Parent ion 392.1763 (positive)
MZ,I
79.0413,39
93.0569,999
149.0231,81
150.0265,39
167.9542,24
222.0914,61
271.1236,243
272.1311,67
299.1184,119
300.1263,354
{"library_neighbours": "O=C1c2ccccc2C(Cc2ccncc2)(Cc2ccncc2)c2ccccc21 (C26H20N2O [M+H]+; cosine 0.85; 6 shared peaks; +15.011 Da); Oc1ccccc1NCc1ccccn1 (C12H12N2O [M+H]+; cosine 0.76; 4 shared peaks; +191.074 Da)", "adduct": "[M+H]+", "neutral_mass": "391.1685", "formula": "C26H21N3O", "class": "Indoles and derivatives", "groups": "lactam, benzene ring, pyridine", "smiles": "O=C1N(c2ccccc2)c2ccccc2C1(Cc1ccncc1)Cc1ccncc1", "name": "Linopirdine", "instrument": "Orbitrap ID-X", "collision_energy": "NCE 45%"}
